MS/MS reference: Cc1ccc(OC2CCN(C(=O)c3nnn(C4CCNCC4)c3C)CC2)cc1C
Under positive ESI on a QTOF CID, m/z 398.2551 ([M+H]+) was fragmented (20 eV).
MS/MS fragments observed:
strong (>30%): 315.1844 370.2499 398.2566
medium (5-30%): 82.0657 84.0814 136.0761 165.1031 167.1185 193.1089 204.1023 230.1183 261.1967 276.1831 287.1772
weak (<5%): 175.1124 204.1396 206.1546 248.1762 272.1659 342.2541
